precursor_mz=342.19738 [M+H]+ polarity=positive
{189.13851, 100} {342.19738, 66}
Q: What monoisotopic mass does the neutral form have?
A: 341.1903
Q: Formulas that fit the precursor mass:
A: C20H24FN3O (-0.7 ppm), C12H26ClF2N7 (-1.5 ppm), C23H23N3 (+2.7 ppm); 15 CHNOPSFCl formulas within 5 ppm
Q: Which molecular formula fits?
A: C20H24FN3O
Q: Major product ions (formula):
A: 189.13851 C12H17N2+
Q: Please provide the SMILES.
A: Cc1ccccc1N1CCN(CCC(=O)Nc2ccc(F)cc2)CC1
Q: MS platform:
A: Orbitrap ID-X
Q: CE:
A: NCE 20
